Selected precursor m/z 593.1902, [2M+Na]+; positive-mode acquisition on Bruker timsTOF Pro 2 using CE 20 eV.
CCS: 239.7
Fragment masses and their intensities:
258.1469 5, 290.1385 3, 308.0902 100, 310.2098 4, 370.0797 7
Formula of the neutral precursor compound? C16H15NO4
What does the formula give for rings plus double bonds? 10
